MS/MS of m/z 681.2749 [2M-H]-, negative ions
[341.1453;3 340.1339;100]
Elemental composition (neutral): C15H23N3O4S. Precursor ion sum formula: C30H45N6O8S2-. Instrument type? Bruker timsTOF Pro 2. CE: 40 eV. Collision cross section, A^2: 246.8.
